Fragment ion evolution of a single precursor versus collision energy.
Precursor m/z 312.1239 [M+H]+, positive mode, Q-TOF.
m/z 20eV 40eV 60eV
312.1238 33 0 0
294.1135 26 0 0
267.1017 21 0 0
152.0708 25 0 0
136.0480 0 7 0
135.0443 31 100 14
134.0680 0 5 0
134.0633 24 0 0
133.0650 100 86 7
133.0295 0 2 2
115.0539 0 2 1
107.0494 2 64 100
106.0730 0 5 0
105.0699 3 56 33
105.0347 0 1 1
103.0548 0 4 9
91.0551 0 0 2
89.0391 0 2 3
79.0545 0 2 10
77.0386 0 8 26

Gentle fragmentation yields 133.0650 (C9H9O+) as the main ion, while stronger fragmentation makes 107.0494 (C7H7O+) the main ion.
Provide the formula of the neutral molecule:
C18H17NO4
Propose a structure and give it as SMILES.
c12ccccc1C(C(=O)NCc1ccc(C(=O)O)cc1)CCO2
